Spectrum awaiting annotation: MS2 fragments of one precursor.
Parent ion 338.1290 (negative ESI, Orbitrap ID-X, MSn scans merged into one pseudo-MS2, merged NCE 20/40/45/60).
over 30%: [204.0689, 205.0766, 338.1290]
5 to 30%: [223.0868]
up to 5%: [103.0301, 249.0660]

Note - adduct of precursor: [M-H]-. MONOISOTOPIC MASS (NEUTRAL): 339.1372. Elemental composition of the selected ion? C22H16N3O-. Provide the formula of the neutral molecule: C22H17N3O. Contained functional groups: amide, benzene ring, pyridine. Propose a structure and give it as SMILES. Cc1cccc(NC(=O)c2cc(-c3ccncc3)nc3ccccc23)c1.
